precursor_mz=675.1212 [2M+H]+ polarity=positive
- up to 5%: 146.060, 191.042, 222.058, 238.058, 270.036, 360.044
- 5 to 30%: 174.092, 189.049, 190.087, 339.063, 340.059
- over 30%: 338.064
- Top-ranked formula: C14H15N3O3S2
- Molecular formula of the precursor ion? C28H31N6O6S4+
- Can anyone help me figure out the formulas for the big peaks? 270.036 C10H12N3O2S2+; 174.092 C11H12NO+; 146.060 C9H8NO+
- functional_groups: amide; sulfonamide; benzene ring; thiazole
- Propose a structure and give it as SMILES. O=C(NCc1ccc(S(=O)(=O)Nc2nccs2)cc1)C1CC1
- Which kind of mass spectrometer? Bruker timsTOF Pro 2
- CE: stepped 20/40/60 eV
- CCS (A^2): 241.5
